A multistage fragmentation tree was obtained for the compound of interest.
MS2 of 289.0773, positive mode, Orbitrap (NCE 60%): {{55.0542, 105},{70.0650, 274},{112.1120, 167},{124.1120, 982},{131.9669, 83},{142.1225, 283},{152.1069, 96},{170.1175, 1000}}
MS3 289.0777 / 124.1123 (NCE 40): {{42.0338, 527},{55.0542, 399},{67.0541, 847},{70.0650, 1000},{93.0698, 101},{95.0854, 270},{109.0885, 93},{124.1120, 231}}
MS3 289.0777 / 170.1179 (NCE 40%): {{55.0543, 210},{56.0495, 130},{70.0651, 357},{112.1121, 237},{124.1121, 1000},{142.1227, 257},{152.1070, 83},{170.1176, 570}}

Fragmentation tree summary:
C12H18ClN2O2S+, minus C4H4ClNO2S gives C8H14N+
C12H18ClN2O2S+, minus C3H2ClNS gives C9H16NO2+
{"adduct": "[M+H]+", "formula": "C12H17ClN2O2S", "name": "1-[(5-chloro-1,3-thiazol-2-yl)methyl]-4-ethylpiperidine-4-carboxylic acid", "smiles": "CCC1(C(=O)O)CCN(Cc2ncc(Cl)s2)CC1"}
